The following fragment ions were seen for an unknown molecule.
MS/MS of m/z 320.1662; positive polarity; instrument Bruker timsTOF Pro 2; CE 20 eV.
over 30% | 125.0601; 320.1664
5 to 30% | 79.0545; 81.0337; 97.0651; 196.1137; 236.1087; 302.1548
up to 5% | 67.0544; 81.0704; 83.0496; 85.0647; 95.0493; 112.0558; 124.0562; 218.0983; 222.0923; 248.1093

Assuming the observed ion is [M+H]+, M is 320.1662 - 1.0073 = 319.1589 Da.
formula_candidates=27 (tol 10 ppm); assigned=C18H22FNO3; error=+1.7 ppm; rdbe=8
Peak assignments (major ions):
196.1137 C11H15FNO+, loss of C7H8O2
125.0601 C7H9O2+, loss of C11H14FNO
97.0651 C6H9O+, loss of C12H14FNO2
81.0337 C5H5O+, loss of C13H18FNO2
79.0545 C6H7+, loss of C12H16FNO3
So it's O=C(C1CC2CCC1O2)N(c1cccc(F)c1)C1CCOCC1, which fits C18H22FNO3.
Stereochemistry: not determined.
